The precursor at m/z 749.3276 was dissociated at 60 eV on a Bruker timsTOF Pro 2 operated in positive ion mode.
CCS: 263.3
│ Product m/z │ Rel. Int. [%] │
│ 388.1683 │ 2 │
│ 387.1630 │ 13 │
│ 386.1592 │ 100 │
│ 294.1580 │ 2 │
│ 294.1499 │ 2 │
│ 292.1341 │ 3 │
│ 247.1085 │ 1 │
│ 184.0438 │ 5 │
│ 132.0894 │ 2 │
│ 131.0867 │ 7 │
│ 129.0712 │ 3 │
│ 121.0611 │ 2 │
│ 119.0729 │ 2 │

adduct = [2M+Na]+
formula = C20H21N5O2
groups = amide; benzene ring; pyridine; morpholine
smiles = CCc1cccc(C(=O)N2CCOCC2c2ncnn2-c2ccccc2)n1
